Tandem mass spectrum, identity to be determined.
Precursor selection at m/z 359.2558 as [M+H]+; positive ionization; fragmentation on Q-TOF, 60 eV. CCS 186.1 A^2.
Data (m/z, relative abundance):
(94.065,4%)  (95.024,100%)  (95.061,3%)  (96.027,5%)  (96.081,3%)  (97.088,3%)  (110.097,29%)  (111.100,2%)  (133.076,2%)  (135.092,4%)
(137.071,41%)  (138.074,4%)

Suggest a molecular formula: C19H30N6O. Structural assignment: CC(C)n1ccc(C(=O)N(C)CC2CCCN(C)C2c2ccnn2C)n1.
